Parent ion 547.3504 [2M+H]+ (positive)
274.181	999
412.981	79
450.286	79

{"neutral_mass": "273.1729", "formula": "C17H23NO2", "fragments": "274.181 C17H24NO2+", "instrument": "Bruker timsTOF Pro 2", "collision_energy": "20 eV", "ccs": "224.7"}
